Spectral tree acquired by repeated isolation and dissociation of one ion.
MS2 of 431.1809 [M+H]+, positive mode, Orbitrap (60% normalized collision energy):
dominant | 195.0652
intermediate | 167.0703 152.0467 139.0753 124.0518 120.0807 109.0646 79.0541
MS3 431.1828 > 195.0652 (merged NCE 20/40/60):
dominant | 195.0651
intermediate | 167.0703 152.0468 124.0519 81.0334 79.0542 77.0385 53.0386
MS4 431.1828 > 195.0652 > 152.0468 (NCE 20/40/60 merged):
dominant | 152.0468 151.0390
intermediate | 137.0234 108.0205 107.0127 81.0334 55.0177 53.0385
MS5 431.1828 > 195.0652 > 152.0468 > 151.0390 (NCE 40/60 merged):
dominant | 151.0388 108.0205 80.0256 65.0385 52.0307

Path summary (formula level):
C22H27N2O7+ -(C12H16N2O3)-> C10H11O4+ -(C2H3O)-> C8H8O3+ -(H)-> C8H7O3+
{"formula": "C22H26N2O7", "smiles": "COc1cc(C(=O)NCCC(=O)NC(Cc2ccccc2)C(=O)O)cc(OC)c1OC"}
